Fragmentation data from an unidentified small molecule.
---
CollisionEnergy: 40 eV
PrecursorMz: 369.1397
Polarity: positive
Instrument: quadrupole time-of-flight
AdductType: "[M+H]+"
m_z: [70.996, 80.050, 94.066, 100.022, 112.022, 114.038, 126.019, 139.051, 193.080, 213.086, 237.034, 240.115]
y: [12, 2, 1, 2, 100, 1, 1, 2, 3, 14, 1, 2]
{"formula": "C16H21FN4O3S", "smiles": "c1(C(=O)N(C)CC2CC(F)CN2Cc2csc(C)n2)cc(OC)no1"}
